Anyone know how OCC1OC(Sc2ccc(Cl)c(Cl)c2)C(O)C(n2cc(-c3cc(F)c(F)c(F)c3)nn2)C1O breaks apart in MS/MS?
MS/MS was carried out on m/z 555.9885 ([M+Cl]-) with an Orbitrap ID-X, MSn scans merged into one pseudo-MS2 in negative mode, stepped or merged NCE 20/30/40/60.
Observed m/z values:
# M/Z;rel. int.;annotation
140.9569;54;C6H2ClS-
176.9335;1000;C6H3Cl2S-
198.0280;34;C8H3F3N3-
294.0486;44;
555.9854;42;
